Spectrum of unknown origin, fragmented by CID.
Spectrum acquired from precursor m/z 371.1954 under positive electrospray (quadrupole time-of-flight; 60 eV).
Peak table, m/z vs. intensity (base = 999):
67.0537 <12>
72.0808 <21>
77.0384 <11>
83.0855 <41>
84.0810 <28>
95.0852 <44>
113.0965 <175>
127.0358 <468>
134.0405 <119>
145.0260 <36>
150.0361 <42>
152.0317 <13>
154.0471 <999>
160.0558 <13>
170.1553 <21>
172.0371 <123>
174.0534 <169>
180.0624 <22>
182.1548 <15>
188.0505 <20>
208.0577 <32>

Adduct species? [M+H]+
What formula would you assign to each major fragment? 174.0534 C8H7F3N+, 172.0371 C8H5F3N+, 145.0260 C7H4F3+, 134.0405 C8H5FN+, 127.0358 C7H5F2+, 113.0965 C7H13O+, 95.0852 C7H11+, 83.0855 C6H11+
Assign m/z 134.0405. C8H5FN+
Give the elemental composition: C19H25F3N2O2
How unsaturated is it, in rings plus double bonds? 7
What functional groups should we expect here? lactam, tertiary amine, benzene ring, trifluoromethyl
Elucidated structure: CN(CCC1CCOCC1)C1CCN(c2ccccc2C(F)(F)F)C1=O
